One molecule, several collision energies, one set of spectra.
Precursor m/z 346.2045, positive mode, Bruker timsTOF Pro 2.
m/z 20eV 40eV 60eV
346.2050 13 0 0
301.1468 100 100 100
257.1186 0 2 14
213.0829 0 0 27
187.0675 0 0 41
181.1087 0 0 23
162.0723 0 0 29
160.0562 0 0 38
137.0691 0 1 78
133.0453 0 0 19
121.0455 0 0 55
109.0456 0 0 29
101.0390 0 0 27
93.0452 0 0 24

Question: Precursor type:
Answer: [M+H]+
Question: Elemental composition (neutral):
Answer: C18H24FN5O
Question: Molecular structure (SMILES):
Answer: CN(C)C(CNc1cc(N2CCOCC2)ncn1)c1ccc(F)cc1
